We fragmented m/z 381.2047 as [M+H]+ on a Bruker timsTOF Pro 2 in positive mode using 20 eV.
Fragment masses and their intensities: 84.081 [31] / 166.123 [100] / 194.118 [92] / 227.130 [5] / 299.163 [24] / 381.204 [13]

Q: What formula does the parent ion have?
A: C20H25N6O2+
Q: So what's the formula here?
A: C20H24N6O2
Q: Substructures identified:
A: amide; piperidine; pyrazole; pyrimidine
Q: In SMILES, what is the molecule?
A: Cc1cc(C)n2ncc(-c3noc(C4CCCCN4C(=O)C4CC4C)n3)c2n1
